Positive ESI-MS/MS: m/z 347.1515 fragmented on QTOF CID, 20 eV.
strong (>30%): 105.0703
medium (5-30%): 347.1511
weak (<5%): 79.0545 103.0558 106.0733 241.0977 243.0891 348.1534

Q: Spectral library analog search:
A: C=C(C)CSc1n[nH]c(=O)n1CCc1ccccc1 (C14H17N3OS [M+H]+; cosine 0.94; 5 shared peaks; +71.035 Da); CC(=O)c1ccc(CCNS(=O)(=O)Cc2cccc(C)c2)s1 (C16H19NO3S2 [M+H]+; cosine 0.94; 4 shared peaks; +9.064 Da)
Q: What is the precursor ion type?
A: [M+H]+
Q: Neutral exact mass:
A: 346.1430
Q: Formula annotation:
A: C20H18N4O2
Q: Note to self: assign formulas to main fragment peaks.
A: 105.0703 C8H9+
Q: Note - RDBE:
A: 14
Q: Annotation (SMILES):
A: Cc1ccc(Cn2cccc(NC(=O)c3cc(C#N)cn3C)c2=O)cc1
